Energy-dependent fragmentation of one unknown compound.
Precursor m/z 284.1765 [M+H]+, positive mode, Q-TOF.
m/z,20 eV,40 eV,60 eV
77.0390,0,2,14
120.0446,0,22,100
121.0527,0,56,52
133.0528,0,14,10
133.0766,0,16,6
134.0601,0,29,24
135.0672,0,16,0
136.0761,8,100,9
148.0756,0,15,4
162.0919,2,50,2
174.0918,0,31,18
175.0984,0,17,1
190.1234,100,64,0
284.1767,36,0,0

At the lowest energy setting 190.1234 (C12H16NO+) is the base peak; at the highest, 120.0446 (C7H6NO+) is.
Q: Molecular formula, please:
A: C17H21N3O
Q: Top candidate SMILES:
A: COc1ccccc1N1CCC(Nc2ccccn2)CC1
